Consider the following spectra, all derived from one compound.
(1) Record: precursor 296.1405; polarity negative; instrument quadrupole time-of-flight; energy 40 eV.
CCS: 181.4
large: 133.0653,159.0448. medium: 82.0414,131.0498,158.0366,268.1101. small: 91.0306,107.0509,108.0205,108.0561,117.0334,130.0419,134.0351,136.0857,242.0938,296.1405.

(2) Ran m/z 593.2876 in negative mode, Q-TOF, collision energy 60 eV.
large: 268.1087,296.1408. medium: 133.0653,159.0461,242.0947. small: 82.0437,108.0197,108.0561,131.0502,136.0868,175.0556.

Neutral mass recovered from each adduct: 297.1478 from 296.1405 as [M-H]-; 297.1474 from 593.2876 as [2M-H]-.
formula: C17H19N3O2
fragments: from the [M-H]- precursor, 268.1101 C15H14N3O2-; 159.0448 C10H7O2-; 133.0653 C9H9O-; 131.0498 C9H7O-; 82.0414 C3H4N3-
smiles: O=C(Nc1ccnn1C1CCC1)C1CC1c1cccc(O)c1
